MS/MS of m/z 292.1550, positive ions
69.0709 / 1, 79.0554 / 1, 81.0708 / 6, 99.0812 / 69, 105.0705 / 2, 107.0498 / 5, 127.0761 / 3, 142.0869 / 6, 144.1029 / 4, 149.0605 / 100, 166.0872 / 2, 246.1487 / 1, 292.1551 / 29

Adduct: [M+H]+
Neutral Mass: 291.1471
Formula: C16H21NO4
Precursor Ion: C16H22NO4+
Groups: carboxylic acid; amide; benzene ring
Smiles: CC1(C(=O)NCc2ccc(CC(=O)O)cc2)CCOCC1
Instrument: Bruker timsTOF Pro 2
Collision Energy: 20 eV
Ccs: 172.7
